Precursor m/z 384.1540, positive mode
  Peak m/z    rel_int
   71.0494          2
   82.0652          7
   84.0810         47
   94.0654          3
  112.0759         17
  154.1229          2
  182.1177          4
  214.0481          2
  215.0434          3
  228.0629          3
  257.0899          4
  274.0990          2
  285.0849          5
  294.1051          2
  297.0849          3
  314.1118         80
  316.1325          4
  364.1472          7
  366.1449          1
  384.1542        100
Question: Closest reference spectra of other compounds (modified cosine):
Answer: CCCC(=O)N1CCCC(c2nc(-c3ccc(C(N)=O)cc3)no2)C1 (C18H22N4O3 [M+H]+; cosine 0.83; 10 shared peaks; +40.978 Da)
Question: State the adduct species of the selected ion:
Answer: [M+H]+
Question: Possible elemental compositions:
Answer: C21H22FN3OS (-0.1 ppm), C18H20F3N3O3 (+2.7 ppm), C11H26ClN9S2 (+6.8 ppm); 99 CHNOPSFCl formulas within 10 ppm
Question: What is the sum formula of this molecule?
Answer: C18H20F3N3O3
Question: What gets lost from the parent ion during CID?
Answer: FH (hydrogen fluoride) to 364.1472
Question: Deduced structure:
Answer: CCCC(=O)N1CCCC(c2nc(-c3cc(OC(F)F)ccc3F)no2)C1
Question: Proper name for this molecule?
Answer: 1-(3-{3-[5-(difluoromethoxy)-2-fluorophenyl]-1,2,4-oxadiazol-5-yl}piperidin-1-yl)butan-1-one
Question: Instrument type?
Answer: Bruker timsTOF Pro 2
Question: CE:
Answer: stepped 20/40/60 eV
Question: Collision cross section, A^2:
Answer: 183.9
